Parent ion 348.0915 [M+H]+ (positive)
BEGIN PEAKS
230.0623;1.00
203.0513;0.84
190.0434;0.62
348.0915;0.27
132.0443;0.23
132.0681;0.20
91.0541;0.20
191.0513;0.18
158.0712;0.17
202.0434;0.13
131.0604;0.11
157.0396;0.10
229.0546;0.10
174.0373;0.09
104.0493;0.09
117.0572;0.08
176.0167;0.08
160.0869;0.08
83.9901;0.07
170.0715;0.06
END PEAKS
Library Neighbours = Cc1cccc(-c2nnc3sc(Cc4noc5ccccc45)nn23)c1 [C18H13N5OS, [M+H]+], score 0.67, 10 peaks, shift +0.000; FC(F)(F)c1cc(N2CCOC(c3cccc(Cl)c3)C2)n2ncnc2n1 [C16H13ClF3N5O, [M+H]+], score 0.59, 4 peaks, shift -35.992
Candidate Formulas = C12H12F3N5O4 (+0.2 ppm), C18H13N5OS (+0.4 ppm), C13H8F3N9 (-3.6 ppm), C15H11F6N3 (-4.3 ppm); 40 CHNOPSFCl formulas within 5 ppm
Formula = C18H13N5OS
Fragments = 229.0546 C11H9N4S+, 132.0443 C8H6NO+, 91.0541 C7H7+
Diagnostic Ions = 91.0541 = benzyl/tropylium
Groups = benzene ring
Smiles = c1ccc(Cc2nnc3sc(Cc4noc5ccccc45)nn23)cc1
Instrument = Orbitrap ID-X
Collision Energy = 45% (normalized)
